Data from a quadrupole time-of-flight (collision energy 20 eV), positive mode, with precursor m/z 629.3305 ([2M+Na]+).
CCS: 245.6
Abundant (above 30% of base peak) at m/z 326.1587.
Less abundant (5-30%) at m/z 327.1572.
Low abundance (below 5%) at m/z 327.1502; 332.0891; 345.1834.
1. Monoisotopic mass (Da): 303.1695
2. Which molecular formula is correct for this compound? C15H21N5O2
3. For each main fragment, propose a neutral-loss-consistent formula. 326.1587 C15H21N5NaO2+
